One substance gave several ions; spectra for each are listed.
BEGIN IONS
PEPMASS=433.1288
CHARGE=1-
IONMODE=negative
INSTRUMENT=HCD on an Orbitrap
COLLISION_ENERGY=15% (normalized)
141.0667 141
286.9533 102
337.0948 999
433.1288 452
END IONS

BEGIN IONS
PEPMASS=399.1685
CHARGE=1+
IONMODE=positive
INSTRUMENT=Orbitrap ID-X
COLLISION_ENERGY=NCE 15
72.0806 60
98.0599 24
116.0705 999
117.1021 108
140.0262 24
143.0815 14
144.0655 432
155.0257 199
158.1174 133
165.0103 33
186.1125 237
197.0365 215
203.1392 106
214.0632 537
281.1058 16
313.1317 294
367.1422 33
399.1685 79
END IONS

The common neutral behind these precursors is 398.1594 from 433.1288 as [M+Cl]-, 398.1612 from 399.1685 as [M+H]+.
{"formula": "C19H27ClN2O5", "fragments": "from the [M+Cl]- precursor, 337.0948 C16H18ClN2O4-, 141.0667 C6H9N2O2-", "class": "Organic acids and derivatives > Peptidomimetics > Hybrid peptides", "name": "(S,S)-Valifenalate", "smiles": "COC(=O)CC(NC(=O)C(NC(=O)OC(C)C)C(C)C)c1ccc(Cl)cc1"}
